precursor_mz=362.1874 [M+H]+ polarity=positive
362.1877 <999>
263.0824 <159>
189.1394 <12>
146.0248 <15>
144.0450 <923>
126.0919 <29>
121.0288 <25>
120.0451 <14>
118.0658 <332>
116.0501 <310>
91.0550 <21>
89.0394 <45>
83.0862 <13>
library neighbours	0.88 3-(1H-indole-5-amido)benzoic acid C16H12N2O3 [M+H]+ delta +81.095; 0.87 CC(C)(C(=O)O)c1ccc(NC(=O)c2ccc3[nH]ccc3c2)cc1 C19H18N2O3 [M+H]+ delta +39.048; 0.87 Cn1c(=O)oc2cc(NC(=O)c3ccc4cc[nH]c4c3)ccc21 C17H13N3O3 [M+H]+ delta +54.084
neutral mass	361.1790
candidate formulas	C13H25FN7O2P (+2.7 ppm), C22H23N3O2 (+3.0 ppm), C20H22F3N3 (+9.8 ppm); 56 CHNOPSFCl formulas within 10 ppm
formula	C22H23N3O2
smiles	CC1CCN(C(=O)c2ccc(NC(=O)c3cc4ccccn4c3)cc2)CC1
instrument	Bruker timsTOF Pro 2
collision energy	20/40/60 eV combined
ccs	200.4
